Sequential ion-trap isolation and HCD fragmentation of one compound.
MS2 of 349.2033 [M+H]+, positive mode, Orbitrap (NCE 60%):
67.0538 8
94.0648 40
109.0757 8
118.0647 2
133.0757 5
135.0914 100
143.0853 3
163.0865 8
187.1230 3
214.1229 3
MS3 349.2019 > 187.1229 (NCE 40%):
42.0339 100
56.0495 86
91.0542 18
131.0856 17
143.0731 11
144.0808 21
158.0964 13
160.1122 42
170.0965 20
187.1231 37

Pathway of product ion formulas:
C21H25N4O+ -(C9H10N2O)-> C12H15N2+
FORMULA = C21H24N4O
SMILES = C1CN(C(=O)C2CCc3nc(C)[nH]c3C2)CCC1(C#N)c1ccccc1
